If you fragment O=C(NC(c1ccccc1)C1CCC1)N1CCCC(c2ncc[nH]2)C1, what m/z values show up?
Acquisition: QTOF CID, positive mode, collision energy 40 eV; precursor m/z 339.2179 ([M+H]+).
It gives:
195.125|3[C9H15N4O+] 178.098|100[C9H12N3O+] 161.072|2[C9H9N2O+] 152.119|23[C8H14N3+] 149.072|4[C8H9N2O+] 145.102|7[C11H13+] 135.093|8[C8H11N2+] 123.092|12[C7H11N2+] 117.071|2[C9H9+] 95.061|7[C5H7N2+] 91.055|87[C7H7+] 67.055|3[C5H7+]
CCS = 187.3
